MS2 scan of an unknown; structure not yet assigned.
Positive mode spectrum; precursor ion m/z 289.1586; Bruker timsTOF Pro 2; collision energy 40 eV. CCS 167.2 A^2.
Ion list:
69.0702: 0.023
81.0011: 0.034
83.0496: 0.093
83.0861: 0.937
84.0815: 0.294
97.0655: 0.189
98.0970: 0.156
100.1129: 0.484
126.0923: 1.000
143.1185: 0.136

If [M+H]+ is correct, the neutral compound is 289.1586 - 1.0073 = 288.1513 Da.
Formula: C13H24N2O3S, +1.9 ppm, RDBE 3 (one of 18 candidates at 10 ppm).
The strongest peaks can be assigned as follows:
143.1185 C7H15N2O+, loss of C6H10O2S
126.0923 C7H12NO+, loss of C6H13NO2S
100.1129 C6H14N+, loss of C7H11NO3S
98.0970 C6H12N+, loss of C7H13NO3S
97.0655 C6H9O+, loss of C7H16N2O2S
84.0815 C5H10N+, loss of C8H15NO3S
83.0861 C6H11+, loss of C7H14N2O3S
83.0496 C5H7O+, loss of C8H18N2O2S
81.0011 CH5O2S+, loss of C12H20N2O
Result: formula C13H24N2O3S, SMILES CC1(C)CCN(C(=O)NCC2(CS(C)(=O)=O)CC2)C1
